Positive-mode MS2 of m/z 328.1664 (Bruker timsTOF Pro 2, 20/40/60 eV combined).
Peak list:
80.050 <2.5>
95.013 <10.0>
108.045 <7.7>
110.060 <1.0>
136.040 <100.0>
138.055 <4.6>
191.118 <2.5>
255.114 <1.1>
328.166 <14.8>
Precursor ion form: [M+H]+. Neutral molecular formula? C18H21N3O3. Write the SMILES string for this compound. COc1cccc(N2CCN(C(=O)c3ccc(=O)n(C)c3)CC2)c1. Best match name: 5-[4-(3-methoxyphenyl)piperazine-1-carbonyl]-1-methyl-1,2-dihydropyridin-2-one.
